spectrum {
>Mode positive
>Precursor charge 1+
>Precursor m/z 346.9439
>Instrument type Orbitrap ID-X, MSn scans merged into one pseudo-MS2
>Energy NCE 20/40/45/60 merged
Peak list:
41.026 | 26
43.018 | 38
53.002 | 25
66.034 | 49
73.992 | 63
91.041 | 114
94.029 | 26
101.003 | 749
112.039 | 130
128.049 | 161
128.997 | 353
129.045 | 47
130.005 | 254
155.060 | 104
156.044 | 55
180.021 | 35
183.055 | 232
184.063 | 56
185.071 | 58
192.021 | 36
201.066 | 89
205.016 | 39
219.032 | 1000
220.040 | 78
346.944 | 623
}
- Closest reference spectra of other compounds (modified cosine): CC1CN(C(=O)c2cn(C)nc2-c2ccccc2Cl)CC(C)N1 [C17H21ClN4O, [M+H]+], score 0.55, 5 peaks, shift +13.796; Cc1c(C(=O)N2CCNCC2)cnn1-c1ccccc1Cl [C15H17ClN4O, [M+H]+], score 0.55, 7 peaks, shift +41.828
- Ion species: [M+H]+
- Formula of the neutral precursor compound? C11H8ClIN2O
- Annotated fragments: 219.032 C11H8ClN2O+, 130.005 C5H5ClNO+, 128.997 C5H4ClNO+
- Note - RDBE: 8
- Connectivity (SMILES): Cc1nc(I)ccc1Oc1ccnc(Cl)c1
